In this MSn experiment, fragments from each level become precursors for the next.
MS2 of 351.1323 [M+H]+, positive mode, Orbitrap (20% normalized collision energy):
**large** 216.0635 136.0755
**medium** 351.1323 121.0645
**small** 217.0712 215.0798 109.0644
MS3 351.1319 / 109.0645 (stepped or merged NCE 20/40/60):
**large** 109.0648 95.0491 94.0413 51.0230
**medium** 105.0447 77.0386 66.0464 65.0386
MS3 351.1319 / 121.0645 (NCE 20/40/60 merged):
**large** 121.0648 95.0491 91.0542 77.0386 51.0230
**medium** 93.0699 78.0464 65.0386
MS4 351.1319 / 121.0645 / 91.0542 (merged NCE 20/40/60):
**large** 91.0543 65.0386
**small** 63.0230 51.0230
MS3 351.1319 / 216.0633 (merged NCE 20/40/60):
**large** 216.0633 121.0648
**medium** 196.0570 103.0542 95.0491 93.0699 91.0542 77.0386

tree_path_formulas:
C18H18F3N2O2+, minus C11H9F3N2O gives C7H9O+
C18H18F3N2O2+, minus C8H9NO gives C10H9F3NO+
formula: C18H17F3N2O2
smiles: COc1cccc(C=NN(C(=O)C(F)(F)F)c2ccc(C)cc2C)c1
